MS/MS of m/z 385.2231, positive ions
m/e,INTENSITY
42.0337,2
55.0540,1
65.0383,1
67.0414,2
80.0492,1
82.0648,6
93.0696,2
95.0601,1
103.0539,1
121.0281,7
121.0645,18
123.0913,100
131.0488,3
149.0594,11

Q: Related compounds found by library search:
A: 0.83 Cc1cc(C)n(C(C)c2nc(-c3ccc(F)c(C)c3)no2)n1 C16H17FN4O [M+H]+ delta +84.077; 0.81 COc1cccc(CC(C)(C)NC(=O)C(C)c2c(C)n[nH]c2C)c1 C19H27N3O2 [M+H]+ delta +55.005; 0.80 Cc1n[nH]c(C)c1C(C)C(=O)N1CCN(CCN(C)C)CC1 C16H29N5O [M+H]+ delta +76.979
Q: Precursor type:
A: [M+H]+
Q: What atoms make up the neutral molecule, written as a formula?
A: C21H28N4O3
Q: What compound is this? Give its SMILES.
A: c1cccc(OCC)c1C(=O)N1CCCC1C(=O)NC(C)c1cn(C)nc1C
Q: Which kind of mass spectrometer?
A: Orbitrap ID-X
Q: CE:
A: 60% (normalized)
